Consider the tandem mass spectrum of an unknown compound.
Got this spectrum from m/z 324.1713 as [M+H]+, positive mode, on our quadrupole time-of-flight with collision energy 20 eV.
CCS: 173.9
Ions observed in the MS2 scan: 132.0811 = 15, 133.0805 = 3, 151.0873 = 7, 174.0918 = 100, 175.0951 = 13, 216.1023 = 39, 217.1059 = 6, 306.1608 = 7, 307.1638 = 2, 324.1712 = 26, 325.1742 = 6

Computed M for [M+H]+: 324.1713 - 1.0073 = 323.1640
At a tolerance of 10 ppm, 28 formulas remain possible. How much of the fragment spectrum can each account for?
C16H22FN3O3 -1.5 ppm, 81%
C19H21N3O2 +2.0 ppm, 85%
C17H26NO3P -3.1 ppm, 77%
C16H25N3O2S -8.4 ppm, 81%
Going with C19H21N3O2 here - most fragments fit it, +2.0 ppm off, RDBE 11.
Annotated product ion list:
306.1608 C19H20N3O+, loss of water (H2O)
216.1023 C13H14NO2+, loss of C6H8N2
174.0918 C11H12NO+, loss of C8H10N2O
151.0873 C8H11N2O+, loss of C11H11NO
132.0811 C9H10N+, loss of C10H12N2O2
Observed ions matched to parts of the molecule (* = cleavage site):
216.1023 *C(=O)CC1c2ccccc2CCN1C(C)=O
174.0918 *C1c2ccccc2CCN1C(C)=O
151.0873 *CC(=O)NCc1ccccn1
132.0811 *C1c2ccccc2CCN1*
Annotation: CC(=O)N1CCc2ccccc2C1CC(=O)NCc1ccccn1, C19H21N3O2
